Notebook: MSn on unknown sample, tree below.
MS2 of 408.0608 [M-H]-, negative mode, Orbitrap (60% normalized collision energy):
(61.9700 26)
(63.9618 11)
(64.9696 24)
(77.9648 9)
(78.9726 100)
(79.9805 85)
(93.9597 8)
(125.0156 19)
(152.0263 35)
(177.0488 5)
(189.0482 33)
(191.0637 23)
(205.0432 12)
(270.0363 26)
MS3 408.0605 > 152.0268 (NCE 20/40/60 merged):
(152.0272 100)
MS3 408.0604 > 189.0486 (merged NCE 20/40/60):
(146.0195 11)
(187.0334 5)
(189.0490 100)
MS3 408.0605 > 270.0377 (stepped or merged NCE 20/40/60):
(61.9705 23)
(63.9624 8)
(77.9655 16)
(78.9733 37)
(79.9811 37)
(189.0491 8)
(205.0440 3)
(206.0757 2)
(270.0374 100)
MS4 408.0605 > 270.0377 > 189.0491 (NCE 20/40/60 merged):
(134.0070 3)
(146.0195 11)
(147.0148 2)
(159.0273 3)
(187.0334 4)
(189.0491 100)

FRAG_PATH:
C18H19ClN3O2S2- -(C10H12N2O2S2)-> C8H7ClN-
C18H19ClN3O2S2- -(C8H10ClNO2S)-> C10H9N2S-
C18H19ClN3O2S2- -(C8H7Cl)-> C10H12N3O2S2- -(H3NO2S)-> C10H9N2S-
Question: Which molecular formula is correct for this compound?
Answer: C18H20ClN3O2S2
Question: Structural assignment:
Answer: Clc1ccc(CCNS(=O)(=O)c2c(C)sc(C)c2-c2cc(C)[nH]n2)cc1
Question: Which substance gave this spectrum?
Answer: N-[2-(4-CHLOROPHENYL)ETHYL]-2,5-DIMETHYL-4-(3-METHYL-1H-PYRAZOL-5-YL)THIOPHENE-3-SULFONAMIDE
